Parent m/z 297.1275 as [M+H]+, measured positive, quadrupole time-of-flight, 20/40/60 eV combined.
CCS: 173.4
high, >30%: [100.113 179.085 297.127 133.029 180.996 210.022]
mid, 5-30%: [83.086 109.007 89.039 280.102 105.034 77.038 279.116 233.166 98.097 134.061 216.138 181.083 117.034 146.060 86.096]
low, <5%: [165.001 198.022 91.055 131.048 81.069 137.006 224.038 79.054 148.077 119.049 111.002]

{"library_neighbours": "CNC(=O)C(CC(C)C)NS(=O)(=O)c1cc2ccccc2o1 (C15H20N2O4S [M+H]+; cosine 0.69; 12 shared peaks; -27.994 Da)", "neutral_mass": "296.1195", "candidate_formulas": "C14H20N2O3S (+2.6 ppm), C15H21O4P (+8.4 ppm), C14H23ClF2S (+8.5 ppm), C9H18F2N6OS (-9.7 ppm); 32 CHNOPSFCl formulas within 10 ppm", "formula": "C14H20N2O3S", "neutral_losses": "H3N (ammonia) to 280.102, H2O (water) to 279.116", "diagnostic_ions": "77.038 = phenyl", "smiles": "c1cccc2oc(S(=O)(=O)NC(CN)CCCC)cc12"}
